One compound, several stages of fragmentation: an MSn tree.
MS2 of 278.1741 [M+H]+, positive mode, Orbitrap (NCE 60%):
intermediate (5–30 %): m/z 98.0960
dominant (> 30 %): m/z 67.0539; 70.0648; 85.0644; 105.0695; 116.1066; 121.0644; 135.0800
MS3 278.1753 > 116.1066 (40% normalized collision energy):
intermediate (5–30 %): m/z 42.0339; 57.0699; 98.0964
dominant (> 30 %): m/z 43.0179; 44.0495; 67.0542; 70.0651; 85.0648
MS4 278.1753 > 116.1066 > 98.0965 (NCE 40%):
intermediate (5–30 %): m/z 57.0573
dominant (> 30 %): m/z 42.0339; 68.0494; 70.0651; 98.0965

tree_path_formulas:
C16H24NO3+ -(C10H10O2)-> C6H14NO+ -(H2O)-> C6H12N+
formula	C16H23NO3
smiles	COc1cccc(CCC(=O)N(C)CC2CCCO2)c1
